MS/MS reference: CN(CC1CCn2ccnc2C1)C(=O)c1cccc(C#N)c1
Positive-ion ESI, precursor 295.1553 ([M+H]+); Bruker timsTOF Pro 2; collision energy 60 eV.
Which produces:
69.045 25 C3H5N2+
75.023 78 C6H3+
76.018 22 C5H2N+
81.045 204 C4H5N2+
82.052 88 C4H6N2+
92.050 32 C6H6N+
93.045 36 C5H5N2+
94.065 22 C6H8N+
95.061 71 C5H7N2+
102.034 999 C7H4N+
106.053 103 C6H6N2+
107.060 138 C6H7N2+
119.061 293 C7H7N2+
120.068 190 C7H8N2+
121.077 777 C7H9N2+
130.029 350 C8H4NO+
130.041 109
133.077 77 C8H9N2+
135.092 216 C8H11N2+
232.084 35
CCS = 175.3
